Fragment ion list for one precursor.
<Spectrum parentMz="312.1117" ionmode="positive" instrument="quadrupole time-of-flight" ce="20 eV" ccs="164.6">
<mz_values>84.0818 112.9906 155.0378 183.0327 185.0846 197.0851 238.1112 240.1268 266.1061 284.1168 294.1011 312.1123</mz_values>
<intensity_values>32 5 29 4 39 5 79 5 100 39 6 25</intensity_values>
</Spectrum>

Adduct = [M+H]+
Neutral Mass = 311.1037
Precursor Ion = C14H19ClN3O3+
Fragments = 294.1011 C14H17ClN3O2+, 284.1168 C13H19ClN3O2+, 266.1061 C13H17ClN3O+, 240.1268 C12H19ClN3+, 238.1112 C12H17ClN3+, 155.0378 C7H8ClN2+, 112.9906 C4H2ClN2+, 84.0818 C5H10N+
Neutral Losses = H2O (water) to 294.1011, CO (carbon monoxide) to 284.1168, CH2O2 (formic acid (or H2O + CO)) to 266.1061
Formula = C14H18ClN3O3
Smiles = CC(C)c1ncc(Cl)c(C(=O)N(C2CC2)C(C)C(=O)O)n1
